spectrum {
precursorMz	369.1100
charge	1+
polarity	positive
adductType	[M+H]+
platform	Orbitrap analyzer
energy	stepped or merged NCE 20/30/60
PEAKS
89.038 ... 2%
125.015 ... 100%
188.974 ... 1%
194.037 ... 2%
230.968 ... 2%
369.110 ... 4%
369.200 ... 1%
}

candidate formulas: C8H23F2N6O2PS2 (-0.6 ppm), C19H16F4O3 (-2.3 ppm), C12H22ClN4O5P (+3.0 ppm), C19H17ClN4O2 (-3.5 ppm); 71 CHNOPSFCl formulas within 5 ppm
formula: C19H17ClN4O2
diagnostic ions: 125.015 = chlorobenzyl
rdbe: 13
smiles: Cc1ccc(N2C(=O)C3N=NN(Cc4ccc(Cl)cc4)C3C2=O)cc1C
